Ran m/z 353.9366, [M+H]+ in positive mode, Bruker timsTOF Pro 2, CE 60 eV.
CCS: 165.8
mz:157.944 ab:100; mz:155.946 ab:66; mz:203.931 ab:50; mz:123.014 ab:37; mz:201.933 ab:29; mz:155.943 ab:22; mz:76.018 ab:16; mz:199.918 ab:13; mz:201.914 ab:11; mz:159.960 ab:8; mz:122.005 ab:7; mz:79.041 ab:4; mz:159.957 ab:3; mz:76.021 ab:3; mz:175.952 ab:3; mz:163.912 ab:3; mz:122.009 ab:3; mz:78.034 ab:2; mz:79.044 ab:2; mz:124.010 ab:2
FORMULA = C12H8BrN3OS2
FRAGMENTS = 123.014 C6H5NS+, 76.018 C5H2N+
RDBE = 10
GROUPS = thioether, pyridine, thiophene, aryl bromide
SMILES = n1cc(Br)ccc1SCc1nc(-c2cccs2)no1
NAME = 5-bromo-2-({[3-(thiophen-2-yl)-1,2,4-oxadiazol-5-yl]methyl}sulfanyl)pyridine
